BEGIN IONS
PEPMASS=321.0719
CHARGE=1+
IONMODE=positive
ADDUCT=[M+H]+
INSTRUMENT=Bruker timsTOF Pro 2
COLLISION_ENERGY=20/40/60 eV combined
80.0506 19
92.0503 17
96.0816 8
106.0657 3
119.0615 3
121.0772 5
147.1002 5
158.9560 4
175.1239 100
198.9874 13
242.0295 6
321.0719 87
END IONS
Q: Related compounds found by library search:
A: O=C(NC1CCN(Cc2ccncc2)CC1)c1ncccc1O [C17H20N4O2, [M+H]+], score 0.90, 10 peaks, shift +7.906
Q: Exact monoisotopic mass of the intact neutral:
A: 320.0637
Q: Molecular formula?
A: C14H17BrN4
Q: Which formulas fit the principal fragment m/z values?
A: 175.1239 C11H15N2+, 92.0503 C6H6N+, 80.0506 C5H6N+
Q: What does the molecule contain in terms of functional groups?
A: tertiary amine, pyridine, piperidine, pyrazole, aryl bromide
Q: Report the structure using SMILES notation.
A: Brc1cnn(C2CCN(Cc3ccncc3)CC2)c1
